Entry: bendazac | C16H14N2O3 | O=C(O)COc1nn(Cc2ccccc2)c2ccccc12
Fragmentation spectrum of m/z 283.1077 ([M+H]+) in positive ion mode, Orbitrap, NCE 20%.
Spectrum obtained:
strong (>30%): 283.1089 237.1029 91.0541
medium (5-30%): 265.0979 255.1135 224.0951
weak (<5%): 225.1029 205.0613 105.0698
